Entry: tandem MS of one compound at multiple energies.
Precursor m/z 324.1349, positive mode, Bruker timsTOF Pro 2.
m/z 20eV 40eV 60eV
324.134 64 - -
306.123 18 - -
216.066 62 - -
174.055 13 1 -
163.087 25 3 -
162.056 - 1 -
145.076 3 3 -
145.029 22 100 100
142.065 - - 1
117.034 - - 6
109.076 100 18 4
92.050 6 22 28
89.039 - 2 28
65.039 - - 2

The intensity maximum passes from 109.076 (C6H9N2+) at low energy to 145.029 (C9H5O2+) at high energy.
- Name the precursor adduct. [M+H]+
- MS2 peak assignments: 306.123 C18H16N3O2+, 216.066 C12H10NO3+, 174.055 C10H8NO2+, 163.087 C9H11N2O+, 145.029 C9H5O2+, 109.076 C6H9N2+, 92.050 C6H6N+, 89.039 C7H5+
- What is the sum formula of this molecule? C18H17N3O3
- Compound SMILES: c1cccnc1CNC(=O)CCNC(=O)c1coc2ccccc12
